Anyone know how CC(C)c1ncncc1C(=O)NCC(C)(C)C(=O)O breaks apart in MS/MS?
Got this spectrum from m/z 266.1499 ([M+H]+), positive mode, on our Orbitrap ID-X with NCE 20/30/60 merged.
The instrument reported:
over 30%: 266.150 [C13H20N3O3+]	149.071 [C8H9N2O+]
5 to 30%: 178.098 [C9H12N3O+]	121.076 [C7H9N2+]	118.086 [C5H12NO2+]	94.065	67.054 [C5H7+]
up to 5%: 248.139 [C13H18N3O2+]	220.144 [C12H18N3O+]	131.061 [C8H7N2+]	122.060	107.061 [C6H7N2+]	104.050 [C7H6N+]	95.049	72.081 [C4H10N+]	69.070 [C5H9+]	55.054 [C4H7+]
